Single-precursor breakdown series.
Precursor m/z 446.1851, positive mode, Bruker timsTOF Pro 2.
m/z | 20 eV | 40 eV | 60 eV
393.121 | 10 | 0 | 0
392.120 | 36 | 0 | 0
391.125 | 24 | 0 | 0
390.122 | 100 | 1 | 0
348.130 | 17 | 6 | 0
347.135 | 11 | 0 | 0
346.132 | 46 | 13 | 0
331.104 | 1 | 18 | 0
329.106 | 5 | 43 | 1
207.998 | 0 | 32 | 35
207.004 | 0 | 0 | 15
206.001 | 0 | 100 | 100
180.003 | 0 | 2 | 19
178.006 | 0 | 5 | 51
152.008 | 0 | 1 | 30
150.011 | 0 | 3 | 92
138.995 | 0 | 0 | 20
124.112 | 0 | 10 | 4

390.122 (C19H21ClN3O4+) is most intense at low collision energy but is overtaken by 206.001 (C10H5ClNO2+) at high collision energy.
1. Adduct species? [M+H]+
2. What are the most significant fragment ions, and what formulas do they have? 390.122 C19H21ClN3O4+; 346.132 C18H21ClN3O2+; 329.106 C18H18ClN2O2+; 206.001 C10H5ClNO2+; 178.006 C9H5ClNO+; 150.011 C8H5ClN+
3. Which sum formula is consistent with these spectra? C23H28ClN3O4
4. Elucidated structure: C12CN(C(=O)c3ncoc3-c3ccccc3Cl)CC1CCCC2NC(=O)OC(C)(C)C
